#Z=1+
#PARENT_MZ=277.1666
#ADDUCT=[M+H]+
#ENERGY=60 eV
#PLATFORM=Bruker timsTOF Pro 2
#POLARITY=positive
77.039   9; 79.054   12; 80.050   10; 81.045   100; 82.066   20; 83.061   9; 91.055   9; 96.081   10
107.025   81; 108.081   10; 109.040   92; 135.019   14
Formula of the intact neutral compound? C14H20N4O2
What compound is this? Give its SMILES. NC(=O)c1cc(NC(=O)C2CCCNC2C2CC2)c[nH]1
Putative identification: (2R,3R)-N-(5-carbamoyl-1H-pyrrol-3-yl)-2-cyclopropylpiperidine-3-carboxamide
